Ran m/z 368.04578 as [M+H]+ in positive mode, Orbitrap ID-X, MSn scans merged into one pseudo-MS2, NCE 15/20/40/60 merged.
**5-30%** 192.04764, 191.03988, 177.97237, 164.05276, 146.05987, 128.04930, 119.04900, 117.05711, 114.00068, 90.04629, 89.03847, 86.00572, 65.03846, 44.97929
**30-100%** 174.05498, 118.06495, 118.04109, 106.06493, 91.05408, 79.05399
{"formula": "C15H14ClN3O4S", "smiles": "NC(C(=O)NC1C(=O)N2C(C(=O)O)=C(Cl)CSC12)c1ccccc1", "name": "cefaclor"}
